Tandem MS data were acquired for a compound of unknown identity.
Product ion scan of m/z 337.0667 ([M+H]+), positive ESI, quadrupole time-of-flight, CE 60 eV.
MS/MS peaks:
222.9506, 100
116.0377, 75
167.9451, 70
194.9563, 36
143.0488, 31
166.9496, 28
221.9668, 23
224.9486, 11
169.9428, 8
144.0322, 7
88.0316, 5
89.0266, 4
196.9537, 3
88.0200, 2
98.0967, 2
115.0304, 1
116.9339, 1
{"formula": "C14H17BrN4O", "rdbe": "8", "groups": "amide, secondary amine, benzene ring, piperazine, pyrazole, aryl bromide", "name": "5-bromo-3-(3,5-dimethylpiperazine-1-carbonyl)-1H-indazole", "smiles": "O=C(c1n[nH]c2ccc(Br)cc12)N1CC(C)NC(C)C1"}
